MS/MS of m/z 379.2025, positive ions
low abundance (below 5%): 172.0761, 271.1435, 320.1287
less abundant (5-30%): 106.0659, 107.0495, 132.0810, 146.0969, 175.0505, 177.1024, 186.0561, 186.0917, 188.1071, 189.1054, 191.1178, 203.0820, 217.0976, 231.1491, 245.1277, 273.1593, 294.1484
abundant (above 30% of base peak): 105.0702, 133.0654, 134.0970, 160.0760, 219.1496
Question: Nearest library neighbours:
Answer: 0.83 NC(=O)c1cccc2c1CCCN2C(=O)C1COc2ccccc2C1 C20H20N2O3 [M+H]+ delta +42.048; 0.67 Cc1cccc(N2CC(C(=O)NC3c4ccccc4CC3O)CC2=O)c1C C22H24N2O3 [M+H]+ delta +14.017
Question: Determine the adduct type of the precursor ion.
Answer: [M+H]+
Question: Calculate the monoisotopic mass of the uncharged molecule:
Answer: 378.1943
Question: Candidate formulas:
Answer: C18H29F3N2OS (-0.1 ppm), C23H26N2O3 (+2.3 ppm), C13H24F6N6 (-3.8 ppm), C23H26F4 (-4.9 ppm), C17H31ClN2O5 (+8.1 ppm); 62 CHNOPSFCl formulas within 10 ppm
Question: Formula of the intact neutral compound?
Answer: C23H26N2O3
Question: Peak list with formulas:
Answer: 219.1496 C13H19N2O+; 134.0970 C9H12N+; 133.0654 C9H9O+
Question: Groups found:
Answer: amide, benzene ring
Question: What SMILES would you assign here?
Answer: CC(C)NC(=O)c1cccc2c1CCCN2C(=O)C1COc2ccccc2C1
Question: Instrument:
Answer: Bruker timsTOF Pro 2
Question: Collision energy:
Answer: 40 eV
Question: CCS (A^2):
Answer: 197.5
